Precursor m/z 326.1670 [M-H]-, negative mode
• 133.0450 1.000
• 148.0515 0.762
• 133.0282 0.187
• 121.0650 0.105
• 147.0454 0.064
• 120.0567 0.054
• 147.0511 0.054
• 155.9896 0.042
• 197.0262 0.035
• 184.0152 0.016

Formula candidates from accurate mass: C12H30N3O3PS (-0.8 ppm), C19H22FN3O (-1.3 ppm), C22H21N3 (+2.2 ppm), C12H19F2N9 (+3.4 ppm); 30 CHNOPSFCl formulas within 10 ppm. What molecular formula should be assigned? C19H22FN3O. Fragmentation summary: 148.0515 C7H6N3O-; 147.0454 C7H5N3O-; 133.0450 C9H6F-; 120.0567 C6H6N3-. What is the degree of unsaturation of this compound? 10. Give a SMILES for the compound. CC(C)n1ncc(NC(=O)C2CCc3cc(F)ccc32)c1C1CC1. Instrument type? Bruker timsTOF Pro 2. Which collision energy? 60 eV. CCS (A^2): 184.3.
